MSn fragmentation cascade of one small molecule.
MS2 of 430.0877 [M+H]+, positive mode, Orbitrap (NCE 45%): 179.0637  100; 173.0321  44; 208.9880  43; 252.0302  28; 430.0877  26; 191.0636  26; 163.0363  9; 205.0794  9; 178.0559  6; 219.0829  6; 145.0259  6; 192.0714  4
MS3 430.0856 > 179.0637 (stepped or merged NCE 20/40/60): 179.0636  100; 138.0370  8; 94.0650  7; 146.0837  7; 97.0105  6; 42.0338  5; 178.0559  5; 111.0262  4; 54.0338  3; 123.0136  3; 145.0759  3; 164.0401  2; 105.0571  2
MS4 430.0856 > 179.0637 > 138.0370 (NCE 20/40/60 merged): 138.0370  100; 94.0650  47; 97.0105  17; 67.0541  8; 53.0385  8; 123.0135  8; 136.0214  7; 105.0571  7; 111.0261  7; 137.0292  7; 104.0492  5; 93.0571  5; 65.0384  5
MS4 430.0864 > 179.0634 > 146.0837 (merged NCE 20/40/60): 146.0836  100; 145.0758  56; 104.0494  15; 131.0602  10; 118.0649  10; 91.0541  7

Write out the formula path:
C18H19F3N3O2S2+ -(C9H8F3NO2S)-> C9H11N2S+ -(C2H3N)-> C7H8NS+
C18H19F3N3O2S2+ -(C9H8F3NO2S)-> C9H11N2S+ -(HS)-> C9H10N2+
formula: C18H18F3N3O2S2
smiles: Cc1nn(CCNS(=O)(=O)c2cccc(C(F)(F)F)c2)c(C)c1-c1ccsc1
